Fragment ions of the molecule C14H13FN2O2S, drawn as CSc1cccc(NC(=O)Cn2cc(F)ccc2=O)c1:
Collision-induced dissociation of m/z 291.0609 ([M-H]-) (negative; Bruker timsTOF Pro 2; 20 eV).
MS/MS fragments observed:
short [below 5%]: 78.035 [C5H4N-] 99.025 | medium [5-30%]: 112.020 [C8H2N-] | tall [above 30% of base peak]: 106.030 [C6H4NO-] 126.036 [C6H5FNO-] 291.061 [C14H12FN2O2S-]
Collision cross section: 168.7
